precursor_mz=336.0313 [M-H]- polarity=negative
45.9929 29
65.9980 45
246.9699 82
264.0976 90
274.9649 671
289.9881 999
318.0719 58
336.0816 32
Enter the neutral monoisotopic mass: 337.0385. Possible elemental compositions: C15H13Cl2N3O2 (+0.3 ppm), C9H10F2N5O5P (-0.5 ppm), C10H12FN3O7S (+1.7 ppm), C21H7NO4 (+3.2 ppm); 51 CHNOPSFCl formulas within 5 ppm. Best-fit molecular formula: C15H13Cl2N3O2. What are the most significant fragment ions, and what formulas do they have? 289.9881 C13H6Cl2N3O-. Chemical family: Indolecarboxylic acids and derivatives. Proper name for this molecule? KH-CB19. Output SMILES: CCOC(=O)c1c(C(C#N)=CN)c2ccc(Cl)c(Cl)c2n1C. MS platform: Orbitrap ID-X. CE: merged NCE 15/20/60.
